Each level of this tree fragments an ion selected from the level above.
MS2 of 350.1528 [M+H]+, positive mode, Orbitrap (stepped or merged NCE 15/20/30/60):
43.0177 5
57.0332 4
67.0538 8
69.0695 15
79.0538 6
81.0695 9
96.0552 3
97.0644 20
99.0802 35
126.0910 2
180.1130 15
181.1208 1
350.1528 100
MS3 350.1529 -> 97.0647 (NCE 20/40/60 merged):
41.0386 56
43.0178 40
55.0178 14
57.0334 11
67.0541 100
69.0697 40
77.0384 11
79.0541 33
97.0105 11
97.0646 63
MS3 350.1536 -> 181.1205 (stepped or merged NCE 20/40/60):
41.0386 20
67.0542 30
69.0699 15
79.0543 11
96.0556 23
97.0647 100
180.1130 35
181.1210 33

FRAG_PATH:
C17H24N3O3S+ -(C11H15N3O2S)-> C6H9O+
C17H24N3O3S+ -(C8H9O2S)-> C9H15N3O+
Which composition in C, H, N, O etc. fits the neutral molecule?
C17H23N3O3S
Which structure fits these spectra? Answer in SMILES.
N(c1cnn(CC2CCOCC2)c1)S(=O)(=O)c1cc(C)ccc1C
